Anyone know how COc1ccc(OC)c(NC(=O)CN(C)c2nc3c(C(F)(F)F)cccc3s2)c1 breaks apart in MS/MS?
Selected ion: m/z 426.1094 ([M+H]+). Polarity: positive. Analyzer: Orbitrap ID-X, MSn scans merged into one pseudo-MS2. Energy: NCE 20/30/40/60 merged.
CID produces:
> 30 %: 184.0026 [C8H4F2NS+] / 245.0355 [C10H8F3N2S+] / 273.0304 [C11H8F3N2OS+] | 5–30 %: 125.0196 / 140.0305 / 162.0007 / 180.0112 / 225.0293 [C10H7F2N2S+]
